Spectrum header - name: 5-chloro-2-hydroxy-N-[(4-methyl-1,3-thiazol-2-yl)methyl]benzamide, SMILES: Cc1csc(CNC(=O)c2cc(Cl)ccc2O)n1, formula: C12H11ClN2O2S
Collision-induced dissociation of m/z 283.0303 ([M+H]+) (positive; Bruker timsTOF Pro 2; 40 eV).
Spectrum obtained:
112.0219 100
154.9898 61
126.9950 14
98.9999 11
72.0030 7
129.0486 7
70.9954 3
85.0106 3
72.9844 2
68.0495 2
